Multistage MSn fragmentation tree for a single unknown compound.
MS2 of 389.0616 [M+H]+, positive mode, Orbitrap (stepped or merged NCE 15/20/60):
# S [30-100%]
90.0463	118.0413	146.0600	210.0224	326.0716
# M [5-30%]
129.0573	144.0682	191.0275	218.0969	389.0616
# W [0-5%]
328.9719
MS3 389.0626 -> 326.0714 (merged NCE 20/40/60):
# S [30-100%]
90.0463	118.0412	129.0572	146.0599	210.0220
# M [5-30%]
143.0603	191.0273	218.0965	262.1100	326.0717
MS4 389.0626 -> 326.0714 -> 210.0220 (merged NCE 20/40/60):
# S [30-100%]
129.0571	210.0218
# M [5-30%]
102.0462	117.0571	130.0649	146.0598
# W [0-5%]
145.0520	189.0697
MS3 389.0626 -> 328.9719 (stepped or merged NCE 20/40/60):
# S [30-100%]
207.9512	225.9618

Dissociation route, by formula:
C18H17N2O4S2+ -(CH3OS)-> C17H14N2O3S+
1. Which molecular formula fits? C18H16N2O4S2
2. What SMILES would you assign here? C[S+]([O-])Cc1cccc(C(=O)NS(=O)(=O)c2cccc3ncccc23)c1
